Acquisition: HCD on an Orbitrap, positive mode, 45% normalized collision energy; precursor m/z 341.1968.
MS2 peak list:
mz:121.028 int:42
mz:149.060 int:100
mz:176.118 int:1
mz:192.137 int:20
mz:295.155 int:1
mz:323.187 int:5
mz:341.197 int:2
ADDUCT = [M+H]+
FORMULA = C19H24N4O2
SMILES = CCOc1ccc(C(=O)NCc2ccnc(N3CCCCC3)n2)cc1
